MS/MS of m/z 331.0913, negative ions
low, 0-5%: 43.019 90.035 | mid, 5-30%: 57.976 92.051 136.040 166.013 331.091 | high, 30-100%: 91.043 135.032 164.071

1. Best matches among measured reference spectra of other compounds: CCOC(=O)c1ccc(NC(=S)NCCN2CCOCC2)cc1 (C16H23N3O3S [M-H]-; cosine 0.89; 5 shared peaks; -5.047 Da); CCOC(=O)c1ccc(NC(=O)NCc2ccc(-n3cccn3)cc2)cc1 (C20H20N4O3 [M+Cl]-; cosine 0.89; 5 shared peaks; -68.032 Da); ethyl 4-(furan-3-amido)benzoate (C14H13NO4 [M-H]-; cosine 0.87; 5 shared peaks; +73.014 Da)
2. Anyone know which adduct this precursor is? [M-H]-
3. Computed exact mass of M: 332.0995
4. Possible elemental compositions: C12H26ClO4PS (+2.4 ppm), C17H17FN2O2S (-2.7 ppm), C15H16F4N2S (+4.6 ppm), C13H20ClF3O4 (-5.0 ppm); 42 CHNOPSFCl formulas within 5 ppm
5. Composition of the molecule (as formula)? C17H17FN2O2S
6. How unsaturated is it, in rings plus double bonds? 10
7. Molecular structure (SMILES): c1cc(C(=O)OCC)ccc1NC(=S)NCc1ccc(F)cc1
8. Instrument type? Orbitrap ID-X, MSn scans merged into one pseudo-MS2
9. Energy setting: NCE 15/20/40/60 merged
